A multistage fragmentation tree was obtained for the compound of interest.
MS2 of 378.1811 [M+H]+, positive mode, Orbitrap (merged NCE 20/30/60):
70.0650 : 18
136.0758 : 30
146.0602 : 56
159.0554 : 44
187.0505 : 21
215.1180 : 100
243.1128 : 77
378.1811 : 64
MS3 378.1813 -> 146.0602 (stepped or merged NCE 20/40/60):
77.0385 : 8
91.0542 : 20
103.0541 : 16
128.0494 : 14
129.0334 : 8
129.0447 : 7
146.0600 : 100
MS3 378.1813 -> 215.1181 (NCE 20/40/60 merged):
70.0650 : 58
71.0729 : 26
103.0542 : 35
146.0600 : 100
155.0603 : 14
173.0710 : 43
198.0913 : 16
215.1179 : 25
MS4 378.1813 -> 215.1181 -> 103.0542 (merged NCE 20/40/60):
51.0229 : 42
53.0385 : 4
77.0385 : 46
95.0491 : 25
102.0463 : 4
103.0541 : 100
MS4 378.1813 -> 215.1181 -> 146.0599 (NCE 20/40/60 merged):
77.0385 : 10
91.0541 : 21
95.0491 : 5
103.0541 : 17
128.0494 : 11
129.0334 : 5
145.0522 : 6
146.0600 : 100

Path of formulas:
C22H24N3O3+ -(C13H16N2O2)-> C9H8NO+
C22H24N3O3+ -(C9H9NO2)-> C13H15N2O+ -(C5H8N2O)-> C8H7+
C22H24N3O3+ -(C9H9NO2)-> C13H15N2O+ -(C4H7N)-> C9H8NO+
Formula: C22H23N3O3
Smiles: CC(C)Cn1nc(CC(=O)NCC(=O)c2ccccc2)c2ccccc2c1=O
Name: EiM08-38448
